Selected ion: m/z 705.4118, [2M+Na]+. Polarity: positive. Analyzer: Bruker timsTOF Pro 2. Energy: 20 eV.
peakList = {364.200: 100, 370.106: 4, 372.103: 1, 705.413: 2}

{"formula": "C20H27N3O2"}
